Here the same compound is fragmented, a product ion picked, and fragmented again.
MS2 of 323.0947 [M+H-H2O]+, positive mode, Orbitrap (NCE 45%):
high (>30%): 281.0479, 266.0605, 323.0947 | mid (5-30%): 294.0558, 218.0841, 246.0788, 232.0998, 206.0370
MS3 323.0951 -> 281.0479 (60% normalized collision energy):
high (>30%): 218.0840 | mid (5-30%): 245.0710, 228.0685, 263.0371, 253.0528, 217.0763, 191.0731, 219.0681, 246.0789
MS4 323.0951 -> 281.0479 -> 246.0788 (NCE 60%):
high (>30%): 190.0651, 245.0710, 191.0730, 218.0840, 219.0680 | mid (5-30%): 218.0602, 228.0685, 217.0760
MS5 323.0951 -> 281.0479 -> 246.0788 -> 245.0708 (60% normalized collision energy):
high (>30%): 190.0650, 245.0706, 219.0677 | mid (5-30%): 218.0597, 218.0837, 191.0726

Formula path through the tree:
C19H16ClN2O+ -(C3H6)-> C16H10ClN2O+ -(Cl)-> C16H10N2O+ -(H)-> C16H9N2O+
Best-fit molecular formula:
C19H17ClN2O2
Assigned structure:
CCCN1C(=O)C(O)(c2c[nH]c3ccccc23)c2cc(Cl)ccc21
